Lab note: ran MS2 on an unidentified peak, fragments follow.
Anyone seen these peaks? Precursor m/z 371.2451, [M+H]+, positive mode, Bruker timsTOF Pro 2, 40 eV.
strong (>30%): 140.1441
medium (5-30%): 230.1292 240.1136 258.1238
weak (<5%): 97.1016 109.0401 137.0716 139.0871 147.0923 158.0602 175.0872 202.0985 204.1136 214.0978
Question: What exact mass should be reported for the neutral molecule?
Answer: 370.2369
Question: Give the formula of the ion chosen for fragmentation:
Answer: C21H31N4O2+
Question: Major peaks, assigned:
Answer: 258.1238 C14H16N3O2+; 240.1136 C14H14N3O+; 230.1292 C13H16N3O+; 204.1136 C11H14N3O+; 140.1441 C9H18N+
Question: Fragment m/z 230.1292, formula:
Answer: C13H16N3O+
Question: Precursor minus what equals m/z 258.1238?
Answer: C7H15N
Question: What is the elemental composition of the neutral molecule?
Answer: C21H30N4O2
Question: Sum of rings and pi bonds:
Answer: 9
Question: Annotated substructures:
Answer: amide; tertiary amine; benzene ring; piperidine; pyrazole
Question: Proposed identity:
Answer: N-(1,5-dimethyl-3-oxo-2-phenyl-2,3-dihydro-1H-pyrazol-4-yl)-2-(3,5-dimethylpiperidin-1-yl)propanamide
Question: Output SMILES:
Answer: Cc1c(NC(=O)C(C)N2CC(C)CC(C)C2)c(=O)n(-c2ccccc2)n1C
